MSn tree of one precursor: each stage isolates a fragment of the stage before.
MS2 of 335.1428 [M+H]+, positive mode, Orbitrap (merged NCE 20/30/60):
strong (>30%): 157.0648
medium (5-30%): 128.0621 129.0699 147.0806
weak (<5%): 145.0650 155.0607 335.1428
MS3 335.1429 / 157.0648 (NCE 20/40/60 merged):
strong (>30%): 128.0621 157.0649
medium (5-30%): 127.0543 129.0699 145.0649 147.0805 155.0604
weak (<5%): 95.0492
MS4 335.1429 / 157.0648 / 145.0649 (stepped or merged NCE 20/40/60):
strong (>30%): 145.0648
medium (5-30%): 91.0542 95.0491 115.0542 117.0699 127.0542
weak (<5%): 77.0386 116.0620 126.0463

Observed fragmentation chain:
C17H23N2O3S+, minus C6H14N2O2S gives C11H9O+, minus C gives C10H9O+
Question: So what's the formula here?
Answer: C17H22N2O3S
Question: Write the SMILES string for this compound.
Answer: CNS(=O)(=O)C1CCN(C(=O)c2ccc3c(c2)CCC=C3)CC1
